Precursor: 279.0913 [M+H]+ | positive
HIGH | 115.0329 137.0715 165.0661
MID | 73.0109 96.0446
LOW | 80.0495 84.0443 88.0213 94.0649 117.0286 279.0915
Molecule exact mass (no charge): 278.0837. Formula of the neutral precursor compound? C12H14N4O2S. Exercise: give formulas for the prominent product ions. 165.0661 C8H9N2O2+, 137.0715 C7H9N2O+, 115.0329 C4H7N2S+. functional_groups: amide; thiazole; pyrimidine. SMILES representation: Cc1nc(C)c(CC(=O)Nc2ncc(C)s2)c(=O)[nH]1. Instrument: Bruker timsTOF Pro 2. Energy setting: stepped 20/40/60 eV. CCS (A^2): 161.0.
